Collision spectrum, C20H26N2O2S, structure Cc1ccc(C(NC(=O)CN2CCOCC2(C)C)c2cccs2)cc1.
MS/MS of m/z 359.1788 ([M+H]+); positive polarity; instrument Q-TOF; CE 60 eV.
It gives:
|peak_mz|I|ion|
|-----|-----|-----|
|127.055|33||
|128.063|190||
|141.070|101||
|142.078|85||
|143.086|284||
|147.027|61||
|152.062|30||
|153.071|167||
|154.078|134||
|171.027|542|C11H7S+|
|172.035|999|C11H8S+|
|174.032|64||
|185.042|45|C12H9S+|
|186.050|57|C12H10S+|
|187.058|615|C12H11S+|
|189.056|37||
CCS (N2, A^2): 192.9
